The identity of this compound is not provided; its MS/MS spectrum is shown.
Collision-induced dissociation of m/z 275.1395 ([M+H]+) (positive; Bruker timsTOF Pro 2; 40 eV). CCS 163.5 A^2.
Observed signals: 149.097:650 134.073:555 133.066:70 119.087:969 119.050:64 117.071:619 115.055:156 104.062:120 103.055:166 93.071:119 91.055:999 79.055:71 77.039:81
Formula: C15H18N2O3
Groups: amide; methoxy; benzene ring
Smiles: C(CNC(=O)c1cc(C)no1)c1cc(C)ccc1OC
